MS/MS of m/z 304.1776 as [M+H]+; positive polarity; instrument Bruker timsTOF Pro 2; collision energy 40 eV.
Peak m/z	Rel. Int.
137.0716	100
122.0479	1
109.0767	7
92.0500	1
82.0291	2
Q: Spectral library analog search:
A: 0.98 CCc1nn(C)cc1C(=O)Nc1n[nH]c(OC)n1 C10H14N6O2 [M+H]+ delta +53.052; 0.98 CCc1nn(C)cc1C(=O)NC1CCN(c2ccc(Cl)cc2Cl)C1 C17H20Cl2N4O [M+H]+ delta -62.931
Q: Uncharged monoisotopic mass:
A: 303.1695
Q: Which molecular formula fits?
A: C15H21N5O2
Q: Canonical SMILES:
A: CCc1nn(C)cc1C(=O)NC1CCCC1Oc1cn[nH]c1
